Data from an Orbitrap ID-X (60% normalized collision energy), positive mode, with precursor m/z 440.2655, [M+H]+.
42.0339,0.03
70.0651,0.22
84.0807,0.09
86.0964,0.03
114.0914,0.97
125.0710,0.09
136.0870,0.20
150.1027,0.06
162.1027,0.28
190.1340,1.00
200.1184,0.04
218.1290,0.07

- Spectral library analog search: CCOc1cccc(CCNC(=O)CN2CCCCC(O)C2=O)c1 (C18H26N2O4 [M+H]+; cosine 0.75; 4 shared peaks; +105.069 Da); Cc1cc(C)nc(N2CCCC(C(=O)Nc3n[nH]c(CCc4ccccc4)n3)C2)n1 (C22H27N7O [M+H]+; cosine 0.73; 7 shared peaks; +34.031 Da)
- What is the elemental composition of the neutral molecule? C24H33N5O3
- For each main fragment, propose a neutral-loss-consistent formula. 190.1340 C11H16N3+, 162.1027 C9H12N3+, 114.0914 C6H12NO+
- Which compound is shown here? EiM08-38574
- Elucidated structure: Cc1cc(C)nc(N2CCCC(C(=O)Nc3ccccc3OCCN3CCOCC3)C2)n1
